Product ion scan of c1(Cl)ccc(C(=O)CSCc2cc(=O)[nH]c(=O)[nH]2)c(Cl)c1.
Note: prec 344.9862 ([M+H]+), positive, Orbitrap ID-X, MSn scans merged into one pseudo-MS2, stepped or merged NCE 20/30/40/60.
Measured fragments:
over 30%:
157.0065
5 to 30%:
44.9793; 86.9898; 114.0007; 71.9901; 58.9949; 111.9851; 139.9800; 344.9873; 86.0058; 70.0286
up to 5%:
83.9901
